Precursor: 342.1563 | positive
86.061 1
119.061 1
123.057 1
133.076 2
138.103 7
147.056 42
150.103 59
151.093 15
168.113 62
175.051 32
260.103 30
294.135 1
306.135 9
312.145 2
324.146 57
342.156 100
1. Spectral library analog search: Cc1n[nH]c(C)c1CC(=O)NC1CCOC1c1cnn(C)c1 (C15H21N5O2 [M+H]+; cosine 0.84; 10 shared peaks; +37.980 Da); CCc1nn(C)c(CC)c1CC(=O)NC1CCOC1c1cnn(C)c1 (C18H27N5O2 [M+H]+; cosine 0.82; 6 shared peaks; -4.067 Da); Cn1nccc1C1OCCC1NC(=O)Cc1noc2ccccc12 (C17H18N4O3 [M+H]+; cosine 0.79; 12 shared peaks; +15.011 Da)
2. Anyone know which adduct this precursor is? [M+H]+
3. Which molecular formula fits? C17H19N5O3
4. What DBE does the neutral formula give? 11
5. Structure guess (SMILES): Cn1nccc1C1OCCC1NC(=O)Cn1c(=O)[nH]c2ccccc21
6. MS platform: Bruker timsTOF Pro 2
7. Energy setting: 20 eV
8. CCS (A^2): 179.3
